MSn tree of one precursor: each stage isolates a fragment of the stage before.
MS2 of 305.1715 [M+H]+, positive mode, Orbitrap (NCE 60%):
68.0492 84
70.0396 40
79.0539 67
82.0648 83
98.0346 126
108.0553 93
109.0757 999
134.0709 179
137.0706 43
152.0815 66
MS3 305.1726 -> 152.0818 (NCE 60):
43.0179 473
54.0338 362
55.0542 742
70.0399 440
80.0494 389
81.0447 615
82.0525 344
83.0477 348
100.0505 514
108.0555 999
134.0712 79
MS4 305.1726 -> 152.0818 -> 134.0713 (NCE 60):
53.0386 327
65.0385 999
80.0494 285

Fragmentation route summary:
C14H21N6O2+ -(C7H11N3O)-> C7H10N3O+ -(H2O)-> C7H8N3+
Which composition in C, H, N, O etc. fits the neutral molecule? C14H20N6O2
Q: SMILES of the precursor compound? n1(CC(=O)NCC2CCC(c3ncn[nH]3)O2)nc(C)cc1C
